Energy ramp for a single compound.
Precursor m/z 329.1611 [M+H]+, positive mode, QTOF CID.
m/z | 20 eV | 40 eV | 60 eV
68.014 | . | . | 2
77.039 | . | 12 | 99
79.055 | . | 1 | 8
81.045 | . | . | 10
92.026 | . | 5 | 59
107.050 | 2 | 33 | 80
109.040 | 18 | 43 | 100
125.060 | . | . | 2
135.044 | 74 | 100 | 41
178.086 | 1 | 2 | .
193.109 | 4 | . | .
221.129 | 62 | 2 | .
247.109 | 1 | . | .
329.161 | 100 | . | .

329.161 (C17H21N4O3+) rules the low-energy spectrum, and 109.040 (C5H5N2O+) rules the high-energy one.
{"fragments": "221.129 C12H17N2O2+, 135.044 C8H7O2+, 109.040 C5H5N2O+, 107.050 C7H7O+, 92.026 C4H2N3+, 77.039 C6H5+", "formula": "C17H20N4O3", "name": "1-(3-methoxybenzoyl)-4-(5-methyl-1H-imidazole-4-carbonyl)piperazine", "smiles": "COc1cccc(C(=O)N2CCN(C(=O)c3nc[nH]c3C)CC2)c1"}
